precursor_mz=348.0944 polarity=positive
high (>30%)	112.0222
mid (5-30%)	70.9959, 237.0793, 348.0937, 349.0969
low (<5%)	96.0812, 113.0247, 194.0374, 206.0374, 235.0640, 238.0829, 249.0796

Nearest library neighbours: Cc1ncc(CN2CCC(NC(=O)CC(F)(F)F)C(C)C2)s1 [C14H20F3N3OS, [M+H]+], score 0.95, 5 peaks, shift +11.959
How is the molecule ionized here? [M+H]+
Best-fit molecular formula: C17H18ClN3OS
functional_groups: tertiary amine; benzene ring; piperidine; thiazole; aryl chloride
Give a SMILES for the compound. s1c(CN2CCC(c3nc4cc(Cl)ccc4o3)CC2)cnc1C
Instrument: Bruker timsTOF Pro 2
Which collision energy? 20/40/60 eV combined
Collision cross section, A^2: 180.6
